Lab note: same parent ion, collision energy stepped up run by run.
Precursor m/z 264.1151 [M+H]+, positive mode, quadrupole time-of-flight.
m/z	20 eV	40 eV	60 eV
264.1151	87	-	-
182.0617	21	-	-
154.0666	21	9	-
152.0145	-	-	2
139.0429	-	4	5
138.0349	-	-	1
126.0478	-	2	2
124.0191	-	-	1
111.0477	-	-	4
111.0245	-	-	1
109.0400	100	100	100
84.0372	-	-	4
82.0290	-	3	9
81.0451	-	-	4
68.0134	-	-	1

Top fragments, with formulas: 182.0617 C9H9FNO2+, 154.0666 C8H9FNO+, 109.0400 C5H5N2O+
Q: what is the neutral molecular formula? C13H14FN3O2
Connectivity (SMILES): COc1ccc(N(C)C(=O)c2cnn(C)c2)cc1F
